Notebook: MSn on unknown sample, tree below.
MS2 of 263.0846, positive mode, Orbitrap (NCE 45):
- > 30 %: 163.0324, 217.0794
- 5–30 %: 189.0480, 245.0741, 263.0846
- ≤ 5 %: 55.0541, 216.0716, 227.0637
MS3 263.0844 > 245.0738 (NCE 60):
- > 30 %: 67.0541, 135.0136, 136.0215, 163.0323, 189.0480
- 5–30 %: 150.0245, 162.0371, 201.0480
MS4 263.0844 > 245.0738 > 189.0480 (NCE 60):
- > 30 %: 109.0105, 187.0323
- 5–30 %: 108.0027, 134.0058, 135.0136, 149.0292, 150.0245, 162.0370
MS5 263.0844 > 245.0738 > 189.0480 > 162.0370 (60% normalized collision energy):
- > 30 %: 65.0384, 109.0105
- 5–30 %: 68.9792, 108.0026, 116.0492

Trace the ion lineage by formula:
C13H15N2O2S+ -(H2O)-> C13H13N2OS+ -(C3H4O)-> C10H9N2S+ -(CHN)-> C9H8NS+
1. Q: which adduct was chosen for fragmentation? [M+H]+
2. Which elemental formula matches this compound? C13H14N2O2S
3. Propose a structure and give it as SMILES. O=C(O)C1CCN(c2nc3ccccc3s2)CC1
4. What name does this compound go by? 1-(1,3-benzothiazol-2-yl)piperidine-4-carboxylic acid
